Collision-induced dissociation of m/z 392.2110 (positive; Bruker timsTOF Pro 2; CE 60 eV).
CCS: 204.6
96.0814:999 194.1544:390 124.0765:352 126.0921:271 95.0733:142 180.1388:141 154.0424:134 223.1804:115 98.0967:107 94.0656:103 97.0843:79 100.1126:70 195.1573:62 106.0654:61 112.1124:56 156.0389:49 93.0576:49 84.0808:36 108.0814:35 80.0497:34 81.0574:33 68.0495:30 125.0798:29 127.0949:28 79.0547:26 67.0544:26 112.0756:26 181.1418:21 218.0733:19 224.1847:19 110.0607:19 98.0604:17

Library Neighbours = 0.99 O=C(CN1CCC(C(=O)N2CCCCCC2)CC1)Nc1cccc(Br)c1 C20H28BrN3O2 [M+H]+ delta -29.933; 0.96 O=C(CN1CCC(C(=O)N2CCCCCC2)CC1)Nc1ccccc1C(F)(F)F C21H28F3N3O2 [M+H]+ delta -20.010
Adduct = [M+H]+
Formula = C21H30ClN3O2
Fragments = 194.1544 C12H20NO+; 124.0765 C7H10NO+; 96.0814 C6H10N+
Smiles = N(C(=O)CN1CCC(C(=O)N2CCCCCC2)CC1)c1ccc(C)c(Cl)c1
